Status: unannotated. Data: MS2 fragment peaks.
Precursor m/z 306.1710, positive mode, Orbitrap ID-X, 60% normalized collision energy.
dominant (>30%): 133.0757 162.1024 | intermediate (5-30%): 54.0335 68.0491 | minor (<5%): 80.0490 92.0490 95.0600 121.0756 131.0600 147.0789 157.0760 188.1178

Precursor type [M+H]+; M(neutral) = 306.1710 - 1.0073 = 305.1637 Da.
5 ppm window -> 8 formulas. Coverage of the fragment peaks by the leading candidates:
C18H19N5 -1.1 ppm, 100%
C10H23N7O2S +1.1 ppm, 20%
C17H23NO4 +3.3 ppm, 17%
C15H25F2NOS +4.0 ppm, 17%
C15H20FN5O -4.8 ppm, 100%
Tie-break: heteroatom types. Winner C18H19N5 (-1.1 ppm, RDBE 12); runner-up C15H20FN5O needs more element kinds.
Fragment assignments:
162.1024 C9H12N3+, loss of C9H8N2
147.0789 C8H9N3+, loss of C10H11N2
133.0757 C8H9N2+, loss of C10H11N3
95.0600 C5H7N2+, loss of C13H13N3
54.0335 C3H4N+, loss of C15H16N4
Candidate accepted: Cc1cc(N2CC(n3cnc4ccccc43)C2)nc(C2CC2)n1, C18H19N5.
